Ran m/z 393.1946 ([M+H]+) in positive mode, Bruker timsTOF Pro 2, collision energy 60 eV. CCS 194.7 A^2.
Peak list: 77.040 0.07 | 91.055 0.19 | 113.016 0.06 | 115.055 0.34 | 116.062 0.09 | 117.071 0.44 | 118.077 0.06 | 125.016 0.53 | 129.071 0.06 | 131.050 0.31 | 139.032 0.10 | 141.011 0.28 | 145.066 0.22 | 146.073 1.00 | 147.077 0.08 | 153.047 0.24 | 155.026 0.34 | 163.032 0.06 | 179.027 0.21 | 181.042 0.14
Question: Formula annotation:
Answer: C21H29ClN2O3
Question: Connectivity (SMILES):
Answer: O=C(NC1CCN(Cc2cc(Cl)ccc2OCC2CCCO2)CC1)C1CC1
